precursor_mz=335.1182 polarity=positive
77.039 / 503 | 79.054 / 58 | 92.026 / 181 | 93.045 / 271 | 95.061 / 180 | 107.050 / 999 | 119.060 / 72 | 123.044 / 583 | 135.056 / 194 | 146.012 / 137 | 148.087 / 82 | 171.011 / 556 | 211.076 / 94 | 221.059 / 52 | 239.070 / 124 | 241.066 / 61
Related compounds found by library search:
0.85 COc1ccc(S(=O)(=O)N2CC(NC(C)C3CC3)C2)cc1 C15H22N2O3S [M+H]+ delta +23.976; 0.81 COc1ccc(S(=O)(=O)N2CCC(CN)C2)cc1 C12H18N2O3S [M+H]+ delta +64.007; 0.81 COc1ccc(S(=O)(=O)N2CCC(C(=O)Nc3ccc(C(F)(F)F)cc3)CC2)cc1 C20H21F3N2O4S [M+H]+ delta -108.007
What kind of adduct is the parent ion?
[M+H]+
Formulas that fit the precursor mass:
C20H15FN2O2 (-2.5 ppm), C15H24ClO4P (+2.5 ppm), C15H18N4O3S (+2.9 ppm); 76 CHNOPSFCl formulas within 10 ppm
Give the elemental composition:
C15H18N4O3S
Fragmentation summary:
171.011 C7H7O3S+; 107.050 C7H7O+; 95.061 C5H7N2+; 93.045 C5H5N2+; 77.039 C6H5+
Notable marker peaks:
77.039 = phenyl
Library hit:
1-(4-methoxybenzenesulfonyl)-N-[(pyrimidin-5-yl)methyl]azetidin-3-amine
Identify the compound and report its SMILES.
COc1ccc(S(=O)(=O)N2CC(NCc3cncnc3)C2)cc1
Instrument:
Bruker timsTOF Pro 2
Collision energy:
40 eV
CCS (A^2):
174.1
